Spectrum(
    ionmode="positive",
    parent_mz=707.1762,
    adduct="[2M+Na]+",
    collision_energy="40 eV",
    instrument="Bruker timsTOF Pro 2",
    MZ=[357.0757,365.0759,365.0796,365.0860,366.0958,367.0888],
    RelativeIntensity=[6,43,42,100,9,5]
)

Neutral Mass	342.0928
Formula	C17H12F2N4O2
Rdbe	13
